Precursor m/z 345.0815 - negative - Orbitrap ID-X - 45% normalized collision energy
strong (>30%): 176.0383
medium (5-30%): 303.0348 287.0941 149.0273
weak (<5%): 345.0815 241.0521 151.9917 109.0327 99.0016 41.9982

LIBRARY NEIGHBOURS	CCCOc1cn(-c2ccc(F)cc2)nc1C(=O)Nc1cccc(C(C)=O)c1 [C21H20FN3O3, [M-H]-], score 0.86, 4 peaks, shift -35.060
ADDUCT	[M-H]-
NEUTRAL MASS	346.0900
CANDIDATE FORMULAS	C11H24ClN2O4PS (+1.4 ppm), C10H17ClF6N2O2 (+1.4 ppm), C9H20FN4O5PS (+3.4 ppm), C16H15FN4O2S (-3.5 ppm), C16H21ClFO3P (-3.8 ppm); 51 CHNOPSFCl formulas within 5 ppm
FORMULA	C16H15FN4O2S
DIAGNOSTIC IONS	41.9982 = cyanate
GROUPS	amide, benzene ring, pyrazole, thiazole, aryl fluoride
SMILES	n1c(C(=O)Nc2nccs2)c(OCCC)cn1-c1ccc(F)cc1
